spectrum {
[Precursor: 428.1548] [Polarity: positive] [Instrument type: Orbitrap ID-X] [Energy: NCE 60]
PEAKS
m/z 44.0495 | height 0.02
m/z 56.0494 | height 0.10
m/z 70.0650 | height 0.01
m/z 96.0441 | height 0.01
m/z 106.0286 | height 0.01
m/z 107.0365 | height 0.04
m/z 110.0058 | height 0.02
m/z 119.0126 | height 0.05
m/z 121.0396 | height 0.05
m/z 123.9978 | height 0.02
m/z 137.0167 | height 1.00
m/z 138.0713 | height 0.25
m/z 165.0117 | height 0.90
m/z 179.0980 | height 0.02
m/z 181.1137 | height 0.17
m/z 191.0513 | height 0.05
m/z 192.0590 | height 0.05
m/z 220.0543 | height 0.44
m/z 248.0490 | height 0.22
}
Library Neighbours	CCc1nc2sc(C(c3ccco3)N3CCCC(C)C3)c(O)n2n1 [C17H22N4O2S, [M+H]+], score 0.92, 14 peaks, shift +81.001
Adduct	[M+H]+
Candidate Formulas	C21H22FN5O2S (-0.7 ppm), C12H22FN7O9 (+2.9 ppm), C13H29ClF3N5OS2 (+4.9 ppm); 87 CHNOPSFCl formulas within 5 ppm
Formula	C21H22FN5O2S
Fragments	220.0543 C10H10N3OS+; 165.0117 C7H5N2OS+; 137.0167 C6H5N2S+
Smiles	CCc1nc2sc(C(c3ccco3)N3CCN(c4ccccc4F)CC3)c(O)n2n1
